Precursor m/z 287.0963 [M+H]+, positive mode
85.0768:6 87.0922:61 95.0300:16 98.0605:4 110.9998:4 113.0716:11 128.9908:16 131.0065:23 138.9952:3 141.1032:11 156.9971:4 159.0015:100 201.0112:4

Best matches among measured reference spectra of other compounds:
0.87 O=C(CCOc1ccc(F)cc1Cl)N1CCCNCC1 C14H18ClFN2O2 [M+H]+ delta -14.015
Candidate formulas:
C13H16ClFN2O2 (+2.1 ppm), C12H19N2O2PS (-5.1 ppm), C16H15ClN2O (+6.1 ppm), C6H10F4N8O (-8.2 ppm), C9H20FN2O3PS (-9.1 ppm); 38 CHNOPSFCl formulas within 10 ppm
Formula:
C13H16ClFN2O2
Q: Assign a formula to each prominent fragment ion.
159.0015 C7H5ClFO+, 131.0065 C6H5ClF+, 128.9908 C6H3ClF+, 95.0300 C6H4F+, 87.0922 C4H11N2+
Loss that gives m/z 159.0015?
C6H12N2O
Which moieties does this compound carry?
amide; secondary amine; benzene ring; piperazine; aryl fluoride; aryl chloride
Output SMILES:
O=C(CCOc1ccc(F)cc1Cl)N1CCNCC1
Instrument:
Bruker timsTOF Pro 2
Energy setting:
40 eV
Collision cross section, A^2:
161.9
